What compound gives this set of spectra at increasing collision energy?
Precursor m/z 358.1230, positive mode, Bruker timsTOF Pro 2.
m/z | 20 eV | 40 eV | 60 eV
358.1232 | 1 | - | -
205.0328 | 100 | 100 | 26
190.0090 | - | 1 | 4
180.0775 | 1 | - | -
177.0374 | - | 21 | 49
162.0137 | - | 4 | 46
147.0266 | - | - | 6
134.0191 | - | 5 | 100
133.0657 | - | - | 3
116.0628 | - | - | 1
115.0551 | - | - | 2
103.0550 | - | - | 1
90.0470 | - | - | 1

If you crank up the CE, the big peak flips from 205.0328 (C11H9O2S+) to 134.0191 (C8H6S+).
adduct: [M+H]+
fragments: 205.0328 C11H9O2S+, 177.0374 C10H9OS+, 134.0191 C8H6S+
formula: C18H19N3O3S
smiles: COc1ccc2sc(C(=O)N3CCCCC3c3ncon3)c(C)c2c1
